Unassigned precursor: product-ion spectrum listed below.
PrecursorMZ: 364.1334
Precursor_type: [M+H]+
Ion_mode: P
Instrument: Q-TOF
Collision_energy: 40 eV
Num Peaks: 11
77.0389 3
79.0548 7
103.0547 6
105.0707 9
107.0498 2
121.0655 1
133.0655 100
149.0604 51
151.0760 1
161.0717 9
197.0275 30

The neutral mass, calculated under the [M+H]+ assumption, is 364.1334 - 1.0073 = 363.1261 Da.
Note: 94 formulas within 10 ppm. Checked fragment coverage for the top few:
C18H17N7S -1.4 ppm, 100%
C17H21N3O4S +2.3 ppm, 100%
C20H18ClN5 +2.9 ppm, 100%
Candidates C17H21N3O4S and C18H17N7S explain the spectrum equally; C17H21N3O4S is correct (+2.3 ppm, RDBE 9).
The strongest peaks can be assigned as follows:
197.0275 C9H9O3S+, loss of C8H13N3O
133.0655 C9H9O+, loss of C8H13N3O3S
105.0707 C8H9+, loss of C9H13N3O4S
103.0547 C8H7+, loss of C9H15N3O4S
79.0548 C6H7+, loss of C11H15N3O4S
Output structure CC1Cc2cc(S(=O)(=O)Nc3nnc(C4CCCCC4)o3)ccc2O1, formula C17H21N3O4S.
